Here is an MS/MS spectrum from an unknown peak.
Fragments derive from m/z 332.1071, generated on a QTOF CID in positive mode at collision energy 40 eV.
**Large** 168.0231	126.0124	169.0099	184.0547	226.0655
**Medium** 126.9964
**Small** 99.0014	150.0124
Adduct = [M+H]+
Formula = C16H17N3O3S
Groups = amide; benzene ring; thiazole
Smiles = CC(=O)Nc1nc(C(=O)N2Cc3ccccc3OCC2C)cs1
